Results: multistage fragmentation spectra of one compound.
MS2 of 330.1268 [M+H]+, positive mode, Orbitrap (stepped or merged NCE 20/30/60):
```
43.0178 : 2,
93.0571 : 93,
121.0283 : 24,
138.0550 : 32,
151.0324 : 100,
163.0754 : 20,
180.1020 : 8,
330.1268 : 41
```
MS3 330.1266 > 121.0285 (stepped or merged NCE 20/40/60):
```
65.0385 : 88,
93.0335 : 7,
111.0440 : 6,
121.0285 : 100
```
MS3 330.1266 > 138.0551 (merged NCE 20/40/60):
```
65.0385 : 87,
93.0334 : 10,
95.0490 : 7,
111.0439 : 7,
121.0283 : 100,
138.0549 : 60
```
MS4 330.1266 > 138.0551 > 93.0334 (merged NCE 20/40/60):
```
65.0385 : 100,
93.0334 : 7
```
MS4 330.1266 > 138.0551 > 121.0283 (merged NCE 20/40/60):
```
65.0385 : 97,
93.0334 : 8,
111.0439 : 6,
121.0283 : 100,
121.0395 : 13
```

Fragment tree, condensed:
C17H20N3O2S+ -(C10H15N3S)-> C7H5O2+
C17H20N3O2S+ -(C10H12N2S)-> C7H8NO2+ -(CH3NO)-> C6H5O+
C17H20N3O2S+ -(C10H12N2S)-> C7H8NO2+ -(H3N)-> C7H5O2+
Which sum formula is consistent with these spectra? C17H19N3O2S. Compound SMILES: CC(C)Oc1ccccc1C(=O)NC(=S)NCc1cccnc1.
